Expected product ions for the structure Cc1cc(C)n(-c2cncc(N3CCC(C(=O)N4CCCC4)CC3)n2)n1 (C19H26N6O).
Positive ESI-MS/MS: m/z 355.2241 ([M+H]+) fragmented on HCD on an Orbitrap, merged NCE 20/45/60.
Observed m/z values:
**30-100%** 202.1087 [C10H12N5+] 355.2230 [C19H27N6O+] 256.1556 [C14H18N5+] 284.1508 [C15H18N5O+] 179.0815
**5-30%** 72.0805 [C4H10N+] 160.0868 [C9H10N3+] 133.0758 [C8H9N2+] 228.1247 [C12H14N5+] 175.0865 [C10H11N2O+] 55.0540 [C4H7+] 166.1226 [C10H16NO+]
